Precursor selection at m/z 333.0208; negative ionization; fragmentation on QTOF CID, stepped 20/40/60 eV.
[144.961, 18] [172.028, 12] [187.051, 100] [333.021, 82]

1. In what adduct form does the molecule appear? [M-H]-
2. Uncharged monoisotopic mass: 334.0276
3. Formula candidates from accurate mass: C16H12Cl2N2O2 (+1.5 ppm), C16H7N4O3P (+7.5 ppm), C14H11Cl2F3N2 (+8.8 ppm), C20H6N4S (-9.7 ppm); 121 CHNOPSFCl formulas within 10 ppm
4. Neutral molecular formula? C16H12Cl2N2O2
5. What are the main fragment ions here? 187.051 C10H7N2O2-; 172.028 C9H4N2O2-; 144.961 C6H3Cl2-
6. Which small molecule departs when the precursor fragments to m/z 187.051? C6H4Cl2
7. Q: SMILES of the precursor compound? C1c2ccc(NC(=O)c3ccc(Cl)cc3Cl)cc2C(=O)N1C
